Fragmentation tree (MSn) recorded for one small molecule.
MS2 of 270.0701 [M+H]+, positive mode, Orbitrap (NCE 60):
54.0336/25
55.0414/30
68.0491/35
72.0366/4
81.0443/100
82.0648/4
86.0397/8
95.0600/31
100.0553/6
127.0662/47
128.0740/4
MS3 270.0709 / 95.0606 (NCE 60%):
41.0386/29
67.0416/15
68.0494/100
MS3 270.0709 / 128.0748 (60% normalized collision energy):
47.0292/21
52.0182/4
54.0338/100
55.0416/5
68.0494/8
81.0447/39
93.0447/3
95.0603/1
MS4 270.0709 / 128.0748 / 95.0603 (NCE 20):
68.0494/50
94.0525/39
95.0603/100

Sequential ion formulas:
C11H13FN3O2S+, minus C6H6FNO2S gives C5H7N2+
C11H13FN3O2S+, minus C5H4NO2S gives C6H9FN2+, minus CH2F gives C5H7N2+
1. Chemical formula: C11H12FN3O2S
2. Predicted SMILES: c1cccc(S(=O)(=O)Cc2cnn(CCF)c2)n1
